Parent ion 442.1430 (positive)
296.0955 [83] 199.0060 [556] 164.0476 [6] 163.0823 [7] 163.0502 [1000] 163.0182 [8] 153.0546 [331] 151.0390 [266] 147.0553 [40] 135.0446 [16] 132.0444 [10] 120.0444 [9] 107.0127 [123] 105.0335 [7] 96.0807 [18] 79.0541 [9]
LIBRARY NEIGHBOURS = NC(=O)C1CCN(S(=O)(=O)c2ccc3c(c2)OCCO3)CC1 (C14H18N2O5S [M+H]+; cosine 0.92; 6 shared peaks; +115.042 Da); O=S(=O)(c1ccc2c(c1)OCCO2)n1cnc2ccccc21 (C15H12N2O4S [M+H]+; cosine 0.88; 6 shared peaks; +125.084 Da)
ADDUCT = [M+H]+
NEUTRAL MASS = 441.1358
FORMULA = C22H23N3O5S
SMILES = O=c1c2ccccc2ncn1CC1CCN(S(=O)(=O)c2ccc3c(c2)OCCO3)CC1
INSTRUMENT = Orbitrap ID-X
COLLISION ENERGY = 60% (normalized)
